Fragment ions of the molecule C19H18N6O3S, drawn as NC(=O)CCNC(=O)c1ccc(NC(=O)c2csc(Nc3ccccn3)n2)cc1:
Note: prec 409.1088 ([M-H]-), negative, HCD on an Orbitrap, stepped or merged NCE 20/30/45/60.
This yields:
dominant, over 30% | 118.0406, 161.0350, 176.0281, 409.1088
intermediate, 5 to 30% | 41.9981, 142.0404, 232.0719, 338.0711
minor, up to 5% | 57.9751, 58.0293, 93.0453
